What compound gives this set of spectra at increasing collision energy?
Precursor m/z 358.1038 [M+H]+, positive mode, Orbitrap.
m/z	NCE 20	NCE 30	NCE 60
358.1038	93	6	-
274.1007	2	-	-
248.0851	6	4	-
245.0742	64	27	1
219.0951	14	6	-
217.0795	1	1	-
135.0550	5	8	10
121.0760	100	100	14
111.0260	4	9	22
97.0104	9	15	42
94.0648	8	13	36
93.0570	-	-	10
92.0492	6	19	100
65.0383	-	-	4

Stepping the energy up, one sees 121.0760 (C7H9N2+) lose its lead to 92.0492 (C6H6N+).
1. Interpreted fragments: 245.0742 C13H13N2OS+; 219.0951 C12H15N2S+; 121.0760 C7H9N2+; 111.0260 C6H7S+; 97.0104 C5H5S+; 94.0648 C6H8N+; 93.0570 C6H7N+; 92.0492 C6H6N+
2. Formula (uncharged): C18H19N3OS2
3. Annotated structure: O=C(NCc1cccs1)N(CCc1cccs1)Cc1cccnc1
